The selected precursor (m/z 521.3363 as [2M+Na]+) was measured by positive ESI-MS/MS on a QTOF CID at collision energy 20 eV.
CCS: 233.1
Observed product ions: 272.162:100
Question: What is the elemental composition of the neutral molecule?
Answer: C15H23NO2
Question: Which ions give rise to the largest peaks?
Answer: 272.162 C15H23NNaO2+
